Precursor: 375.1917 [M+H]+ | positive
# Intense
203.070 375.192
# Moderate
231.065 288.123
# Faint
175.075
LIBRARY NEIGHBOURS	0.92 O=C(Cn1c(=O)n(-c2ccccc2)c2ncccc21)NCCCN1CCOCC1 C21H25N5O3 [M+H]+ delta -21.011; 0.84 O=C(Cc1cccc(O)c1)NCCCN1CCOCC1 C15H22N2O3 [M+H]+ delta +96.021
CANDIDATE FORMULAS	C20H26N2O5 (+0.7 ppm), C14H27N6O4P (+3.4 ppm), C19H31ClO5 (-4.2 ppm), C18H31FN2OS2 (-4.7 ppm); 37 CHNOPSFCl formulas within 5 ppm
FORMULA	C20H26N2O5
FRAGMENTS	288.123 C16H18NO4+, 231.065 C13H11O4+, 203.070 C12H11O3+
NEUTRAL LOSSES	C4H9NO (morpholine) to 288.123
SMILES	Cc1c(CC(=O)NCCCN2CCOCC2)c(=O)oc2c(C)c(O)ccc12
INSTRUMENT	Orbitrap ID-X
COLLISION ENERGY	merged NCE 20/45/60
